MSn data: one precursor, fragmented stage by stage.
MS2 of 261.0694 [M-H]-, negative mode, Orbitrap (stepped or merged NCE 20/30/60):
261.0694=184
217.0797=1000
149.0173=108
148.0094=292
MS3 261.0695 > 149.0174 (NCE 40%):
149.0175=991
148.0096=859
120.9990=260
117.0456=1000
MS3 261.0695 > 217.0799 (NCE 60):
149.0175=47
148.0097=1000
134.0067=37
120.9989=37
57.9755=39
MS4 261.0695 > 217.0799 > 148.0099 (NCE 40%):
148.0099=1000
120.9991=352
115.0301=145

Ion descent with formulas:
C13H13N2O2S- -(C6H8O2)-> C7H5N2S-
C13H13N2O2S- -(CO2)-> C12H13N2S- -(C5H9)-> C7H4N2S-
FORMULA	C13H14N2O2S
SMILES	c1ccc2sc(N3CCCC(C(=O)O)C3)nc2c1
